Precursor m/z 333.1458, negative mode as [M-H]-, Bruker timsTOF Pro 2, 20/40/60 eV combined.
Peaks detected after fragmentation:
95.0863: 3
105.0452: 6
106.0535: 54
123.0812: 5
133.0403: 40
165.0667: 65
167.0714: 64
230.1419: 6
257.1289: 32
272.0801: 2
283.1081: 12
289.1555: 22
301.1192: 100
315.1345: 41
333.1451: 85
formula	C17H22N2O5
smiles	O(C)C(=O)Nc1ccc(NC(=O)CC2(C(=O)O)CCCCC2)cc1
